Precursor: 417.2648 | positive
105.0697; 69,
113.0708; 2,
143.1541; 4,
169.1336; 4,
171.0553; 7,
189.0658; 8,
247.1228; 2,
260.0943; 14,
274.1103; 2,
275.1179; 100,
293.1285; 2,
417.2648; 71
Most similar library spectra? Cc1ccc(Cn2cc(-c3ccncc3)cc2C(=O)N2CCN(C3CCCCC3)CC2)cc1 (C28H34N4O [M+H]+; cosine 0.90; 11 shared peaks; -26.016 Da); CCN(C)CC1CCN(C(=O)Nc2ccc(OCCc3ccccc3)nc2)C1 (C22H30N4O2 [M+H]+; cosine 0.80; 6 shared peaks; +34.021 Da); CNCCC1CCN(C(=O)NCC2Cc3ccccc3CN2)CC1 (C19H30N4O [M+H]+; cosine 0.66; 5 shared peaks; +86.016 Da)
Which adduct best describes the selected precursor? [M+H]+
Neutral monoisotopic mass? 416.2576
Which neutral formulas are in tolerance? C26H32N4O (-0.2 ppm), C22H37FO6 (+0.3 ppm), C23H38F2O2S (+3.5 ppm), C12H37N10O2PS (+3.8 ppm), C16H33FN10S (-4.6 ppm); 30 CHNOPSFCl formulas within 5 ppm
Provide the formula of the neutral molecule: C26H32N4O
Calculated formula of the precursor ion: C26H33N4O+
Write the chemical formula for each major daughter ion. 275.1179 C18H15N2O+, 260.0943 C17H12N2O+, 171.0553 C10H7N2O+, 169.1336 C9H17N2O+, 143.1541 C8H19N2+, 105.0697 C8H9+
Give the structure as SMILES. c1ccc(Cn2cc(-c3ccncc3)cc2C(=O)N2CCN(CC(C)C)CC2)c(C)c1
Library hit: 1-{1-[(2-METHYLPHENYL)METHYL]-4-(PYRIDIN-4-YL)-1H-PYRROLE-2-CARBONYL}-4-(2-METHYLPROPYL)PIPERAZINE
Instrument: Orbitrap ID-X
Which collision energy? stepped or merged NCE 20/45/60
